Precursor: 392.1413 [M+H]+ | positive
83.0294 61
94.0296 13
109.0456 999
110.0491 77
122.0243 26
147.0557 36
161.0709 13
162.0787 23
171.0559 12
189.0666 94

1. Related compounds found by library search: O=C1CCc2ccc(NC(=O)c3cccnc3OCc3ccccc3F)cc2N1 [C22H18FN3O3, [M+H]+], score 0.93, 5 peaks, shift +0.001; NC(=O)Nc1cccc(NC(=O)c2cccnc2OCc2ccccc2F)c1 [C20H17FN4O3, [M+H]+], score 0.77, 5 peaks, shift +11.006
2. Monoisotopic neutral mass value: 391.1332
3. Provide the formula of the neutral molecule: C22H18FN3O3
4. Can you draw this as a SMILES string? O=C1CCc2cc(NC(=O)c3cccnc3OCc3ccccc3F)ccc2N1
5. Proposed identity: 2-[(2-fluorophenyl)methoxy]-N-(2-oxo-1,2,3,4-tetrahydroquinolin-6-yl)pyridine-3-carboxamide
6. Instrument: Bruker timsTOF Pro 2
7. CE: 60 eV
8. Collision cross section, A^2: 200.2
